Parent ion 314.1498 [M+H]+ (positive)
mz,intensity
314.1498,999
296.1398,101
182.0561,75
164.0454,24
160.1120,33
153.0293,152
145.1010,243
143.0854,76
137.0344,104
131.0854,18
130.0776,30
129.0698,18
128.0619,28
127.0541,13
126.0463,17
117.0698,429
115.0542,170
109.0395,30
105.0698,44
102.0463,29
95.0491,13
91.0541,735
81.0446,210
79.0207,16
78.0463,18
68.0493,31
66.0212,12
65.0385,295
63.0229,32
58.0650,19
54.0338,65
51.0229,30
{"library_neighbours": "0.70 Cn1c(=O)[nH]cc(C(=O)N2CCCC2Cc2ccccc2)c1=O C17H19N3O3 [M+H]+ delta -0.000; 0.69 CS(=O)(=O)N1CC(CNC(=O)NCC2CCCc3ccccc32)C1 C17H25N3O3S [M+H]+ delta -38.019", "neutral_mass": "313.1426", "formula": "C17H19N3O3", "fragments": "153.0293 C6H5N2O3+, 145.1010 C11H13+, 137.0344 C6H5N2O2+, 117.0698 C9H9+, 115.0542 C9H7+, 91.0541 C7H7+, 81.0446 C4H5N2+, 65.0385 C5H5+", "smiles": "Cn1nc(C(=O)O)cc1C(=O)N1CCC(Cc2ccccc2)C1", "instrument": "Orbitrap ID-X, MSn scans merged into one pseudo-MS2", "collision_energy": "stepped or merged NCE 20/40/60"}
